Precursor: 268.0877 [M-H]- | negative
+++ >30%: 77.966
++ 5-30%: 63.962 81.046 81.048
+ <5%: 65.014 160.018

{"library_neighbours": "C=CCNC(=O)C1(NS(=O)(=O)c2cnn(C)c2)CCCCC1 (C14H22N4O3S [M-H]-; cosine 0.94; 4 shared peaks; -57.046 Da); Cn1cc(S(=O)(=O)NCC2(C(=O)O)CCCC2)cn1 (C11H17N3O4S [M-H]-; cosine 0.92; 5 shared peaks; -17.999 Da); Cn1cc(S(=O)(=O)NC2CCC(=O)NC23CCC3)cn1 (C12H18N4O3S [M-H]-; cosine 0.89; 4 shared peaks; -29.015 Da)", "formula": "C10H15N5O2S", "smiles": "CC(NS(=O)(=O)c1cnn(C)c1)c1cnn(C)c1", "name": "1-methyl-N-[1-(1-methyl-1H-pyrazol-4-yl)ethyl]-1H-pyrazole-4-sulfonamide", "instrument": "Bruker timsTOF Pro 2", "collision_energy": "60 eV", "ccs": "162.0"}
